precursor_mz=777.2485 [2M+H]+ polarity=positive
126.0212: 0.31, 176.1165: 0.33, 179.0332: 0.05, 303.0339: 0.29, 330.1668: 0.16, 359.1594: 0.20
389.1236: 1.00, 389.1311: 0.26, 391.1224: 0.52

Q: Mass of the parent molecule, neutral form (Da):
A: 388.1190
Q: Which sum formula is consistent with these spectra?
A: C20H21ClN2O4
Q: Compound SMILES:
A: c1ccc(OCC(=O)O)cc1C(=O)N1CCN(Cc2ccccc2Cl)CC1
Q: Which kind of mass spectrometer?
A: Bruker timsTOF Pro 2
Q: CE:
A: 20/40/60 eV combined
Q: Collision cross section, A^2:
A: 265.2
